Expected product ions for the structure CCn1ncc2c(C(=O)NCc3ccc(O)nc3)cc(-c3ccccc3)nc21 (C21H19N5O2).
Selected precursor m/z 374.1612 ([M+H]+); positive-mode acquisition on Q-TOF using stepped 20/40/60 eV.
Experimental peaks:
        Mass         Int.   Annotation
======================================
    374.1616          100  C21H20N5O2+
    267.1247           59   C15H15N4O+
    239.0935           59   C13H11N4O+
    224.1175            2    C14H14N3+
    223.1085            3
    222.1015            4    C14H12N3+
    222.0667            4    C13H8N3O+
    196.0876            8    C12H10N3+
    194.0721            9     C12H8N3+
    183.0923            8
    168.0746            4
    167.0689            3
    156.0811            2
    141.0697            2
    115.0546            3
    108.0447           18      C6H6NO+
    104.0497            6
     91.0292            3
     80.0496            4       C5H6N+
Collision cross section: 199.0
